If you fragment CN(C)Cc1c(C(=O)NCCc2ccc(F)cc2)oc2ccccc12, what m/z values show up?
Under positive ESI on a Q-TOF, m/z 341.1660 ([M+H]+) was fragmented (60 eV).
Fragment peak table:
77.039[27] C6H5+
91.055[2] C7H7+
97.045[2] C6H6F+
102.047[7] C8H6+
103.055[100] C8H7+
115.055[2] C9H7+
123.061[29] C8H8F+
131.050[15]
146.041[3] C9H5FN+
146.061[3]
159.045[28] C10H7O2+
